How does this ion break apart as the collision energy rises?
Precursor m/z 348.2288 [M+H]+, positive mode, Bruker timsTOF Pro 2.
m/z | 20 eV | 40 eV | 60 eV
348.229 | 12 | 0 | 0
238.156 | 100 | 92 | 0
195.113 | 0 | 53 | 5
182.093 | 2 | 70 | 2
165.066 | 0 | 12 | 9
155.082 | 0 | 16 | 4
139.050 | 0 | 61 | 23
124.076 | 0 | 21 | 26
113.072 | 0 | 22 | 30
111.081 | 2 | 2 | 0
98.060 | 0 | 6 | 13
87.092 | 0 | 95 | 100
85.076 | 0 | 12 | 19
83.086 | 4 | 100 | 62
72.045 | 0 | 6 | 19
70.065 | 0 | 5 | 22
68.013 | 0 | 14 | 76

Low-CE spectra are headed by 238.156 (C12H20N3O2+); high-CE spectra are headed by 87.092 (C4H11N2+).
fragments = 238.156 C12H20N3O2+, 195.113 C10H15N2O2+, 182.093 C8H12N3O2+, 165.066 C8H9N2O2+, 155.082 C7H11N2O2+, 139.050 C6H7N2O2+, 124.076 C7H10NO+, 113.072 C5H9N2O+
formula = C19H29N3O3
smiles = CCC(C)c1cc(C(=O)N2CCN(C(=O)CC3CCCC3)CC2)on1
